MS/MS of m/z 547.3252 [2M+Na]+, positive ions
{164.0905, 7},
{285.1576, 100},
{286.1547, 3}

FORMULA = C15H22N2O2
FRAGMENTS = 285.1576 C15H22N2NaO2+
NAME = 2-(2,4-dimethylphenoxy)-1-(piperazin-1-yl)propan-1-one
SMILES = Cc1ccc(OC(C)C(=O)N2CCNCC2)c(C)c1
INSTRUMENT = Bruker timsTOF Pro 2
COLLISION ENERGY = 40 eV
CCS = 235.3
